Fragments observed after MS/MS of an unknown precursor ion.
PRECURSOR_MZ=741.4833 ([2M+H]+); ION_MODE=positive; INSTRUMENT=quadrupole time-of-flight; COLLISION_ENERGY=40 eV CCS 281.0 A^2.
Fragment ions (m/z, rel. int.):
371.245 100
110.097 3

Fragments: 371.245 C21H31N4O2+
Formula: C21H30N4O2
Smiles: CN1CCN(C(=O)Cc2ccc(NC(=O)C34CCCN3CCC4)cc2)CC1
Name: N-{4-[2-(4-methylpiperazin-1-yl)-2-oxoethyl]phenyl}-hexahydro-1H-pyrrolizine-7a-carboxamide
